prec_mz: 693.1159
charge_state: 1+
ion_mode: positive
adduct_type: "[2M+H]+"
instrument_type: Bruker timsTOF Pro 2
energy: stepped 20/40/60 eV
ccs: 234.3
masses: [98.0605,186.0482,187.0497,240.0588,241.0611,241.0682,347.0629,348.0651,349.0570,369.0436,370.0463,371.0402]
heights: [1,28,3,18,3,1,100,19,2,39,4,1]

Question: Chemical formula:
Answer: C12H12F2N4O4S
Question: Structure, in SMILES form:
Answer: CN1CCC(c2nc(-c3ccc(OC(F)F)cn3)no2)S1(=O)=O
Question: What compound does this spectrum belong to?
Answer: 5-{3-[5-(difluoromethoxy)pyridin-2-yl]-1,2,4-oxadiazol-5-yl}-2-methyl-1lambda6,2-thiazolidine-1,1-dione
